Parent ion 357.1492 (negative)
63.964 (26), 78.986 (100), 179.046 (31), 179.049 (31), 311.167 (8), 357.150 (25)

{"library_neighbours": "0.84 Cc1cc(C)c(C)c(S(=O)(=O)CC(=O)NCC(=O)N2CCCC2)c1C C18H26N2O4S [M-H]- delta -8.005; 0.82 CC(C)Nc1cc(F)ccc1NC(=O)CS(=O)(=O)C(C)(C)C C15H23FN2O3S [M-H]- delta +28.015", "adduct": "[M+HCOO]-", "formula": "C15H24N2O3S", "precursor_ion": "C16H25N2O5S-", "smiles": "Cc1cc(C)cc(CCNC(=O)NCCCS(C)(=O)=O)c1", "instrument": "Bruker timsTOF Pro 2", "collision_energy": "stepped 20/40/60 eV", "ccs": "186.5"}
